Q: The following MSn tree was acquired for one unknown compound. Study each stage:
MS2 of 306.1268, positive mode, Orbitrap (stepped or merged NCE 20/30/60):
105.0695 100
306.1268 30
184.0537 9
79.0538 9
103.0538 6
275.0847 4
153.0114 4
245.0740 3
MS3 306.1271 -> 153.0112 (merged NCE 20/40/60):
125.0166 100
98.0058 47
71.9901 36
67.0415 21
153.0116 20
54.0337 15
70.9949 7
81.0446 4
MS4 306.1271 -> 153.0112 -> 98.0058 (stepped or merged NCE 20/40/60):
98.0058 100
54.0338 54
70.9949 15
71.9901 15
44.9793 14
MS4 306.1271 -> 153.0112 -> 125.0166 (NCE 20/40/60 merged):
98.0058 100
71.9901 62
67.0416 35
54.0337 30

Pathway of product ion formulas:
C15H20N3O2S+ -(C9H15NO)-> C6H5N2OS+ -(C2HNO)-> C4H4NS+
C15H20N3O2S+ -(C9H15NO)-> C6H5N2OS+ -(CO)-> C5H5N2S+
Adduct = [M+H]+
Formula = C15H19N3O2S
Smiles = CNC(=O)Cn1c(CO)cnc1SCc1ccccc1C
